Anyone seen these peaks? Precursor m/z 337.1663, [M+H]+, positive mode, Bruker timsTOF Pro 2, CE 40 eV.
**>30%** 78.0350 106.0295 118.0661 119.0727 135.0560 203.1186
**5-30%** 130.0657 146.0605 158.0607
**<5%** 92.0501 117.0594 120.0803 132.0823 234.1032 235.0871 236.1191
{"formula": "C19H20N4O2", "smiles": "O=C(NCC1CC(=O)N(C2CC2)C1c1cccnc1)c1ccccn1"}
